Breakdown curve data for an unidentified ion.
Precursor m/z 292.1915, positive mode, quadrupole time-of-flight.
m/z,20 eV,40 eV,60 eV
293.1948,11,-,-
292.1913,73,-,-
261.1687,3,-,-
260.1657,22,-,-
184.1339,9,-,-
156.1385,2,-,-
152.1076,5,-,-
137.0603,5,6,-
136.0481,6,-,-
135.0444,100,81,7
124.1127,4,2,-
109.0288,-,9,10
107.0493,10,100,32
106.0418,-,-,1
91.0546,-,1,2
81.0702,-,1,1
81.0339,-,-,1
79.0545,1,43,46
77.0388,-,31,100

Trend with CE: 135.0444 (C8H7O2+) dominant early, 77.0388 (C6H5+) dominant late.
adduct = [M+H]+
fragments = 260.1657 C16H22NO2+; 135.0444 C8H7O2+; 109.0288 C6H5O2+; 107.0493 C7H7O+; 79.0545 C6H7+; 77.0388 C6H5+
formula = C17H25NO3
smiles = COCCC1CCCCN(C(=O)c2ccoc2C2CC2)C1
